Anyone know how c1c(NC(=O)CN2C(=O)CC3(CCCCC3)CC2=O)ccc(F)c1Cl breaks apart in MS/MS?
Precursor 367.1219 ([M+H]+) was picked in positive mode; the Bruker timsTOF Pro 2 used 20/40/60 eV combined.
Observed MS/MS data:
67.0544=53 C5H7+
79.0545=44 C6H7+
81.0698=123 C6H9+
95.0855=122 C7H11+
109.1014=134 C8H13+
121.1013=46 C9H13+
123.0808=942 C8H11O+
124.1126=68 C8H14N+
137.0964=112 C9H13O+
166.1234=567
194.1181=999 C11H16NO2+
222.1129=809 C12H16NO3+
CCS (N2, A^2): 186.9
